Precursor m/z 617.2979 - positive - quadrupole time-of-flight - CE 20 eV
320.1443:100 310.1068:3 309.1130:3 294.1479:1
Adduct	[2M+Na]+
Neutral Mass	297.1540
Formula	C16H21F2NO2
Precursor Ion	C32H42F4N2NaO4+
